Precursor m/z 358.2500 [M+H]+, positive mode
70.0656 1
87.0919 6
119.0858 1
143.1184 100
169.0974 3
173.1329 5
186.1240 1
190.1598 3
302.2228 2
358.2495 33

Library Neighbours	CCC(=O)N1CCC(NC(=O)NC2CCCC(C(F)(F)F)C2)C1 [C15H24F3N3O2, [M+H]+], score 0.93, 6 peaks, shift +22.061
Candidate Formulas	C14H31N9S (+1.1 ppm), C21H31N3O2 (+3.1 ppm), C15H33F2N3O4 (-3.3 ppm), C10H31N9O5 (-5.9 ppm), C14H28FN9O (+7.4 ppm); 21 CHNOPSFCl formulas within 10 ppm
Formula	C21H31N3O2
Precursor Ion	C21H32N3O2+
Fragments	173.1329 C13H17+, 169.0974 C8H13N2O2+, 143.1184 C7H15N2O+, 87.0919 C4H11N2+
Smiles	CCC(=O)N1CCC(NC(=O)NCC2(c3ccc(C)c(C)c3)CCC2)C1
Instrument	Bruker timsTOF Pro 2
Collision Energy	20 eV
Ccs	185.9
